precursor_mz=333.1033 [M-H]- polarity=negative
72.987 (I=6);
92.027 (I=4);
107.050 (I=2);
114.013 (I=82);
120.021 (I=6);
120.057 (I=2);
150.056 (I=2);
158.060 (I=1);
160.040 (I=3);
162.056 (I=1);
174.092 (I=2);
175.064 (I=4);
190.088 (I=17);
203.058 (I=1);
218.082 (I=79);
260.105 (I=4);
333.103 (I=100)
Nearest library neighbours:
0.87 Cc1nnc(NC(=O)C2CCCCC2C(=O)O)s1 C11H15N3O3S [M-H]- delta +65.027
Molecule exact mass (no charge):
334.1100
Q: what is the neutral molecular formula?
C15H18N4O3S
Top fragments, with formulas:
218.082 C12H12NO3-; 190.088 C11H12NO2-; 114.013 C3H4N3S-
SMILES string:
COc1ccc(C(=O)NCCCC(=O)Nc2nnc(C)s2)cc1
Instrument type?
Bruker timsTOF Pro 2
Energy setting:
20/40/60 eV combined
Collision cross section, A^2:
178.0
